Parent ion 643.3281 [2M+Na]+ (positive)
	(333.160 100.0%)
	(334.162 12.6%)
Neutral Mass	310.1693
Formula	C16H23FN2O3
Instrument	Bruker timsTOF Pro 2
Collision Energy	20 eV
Ccs	224.7
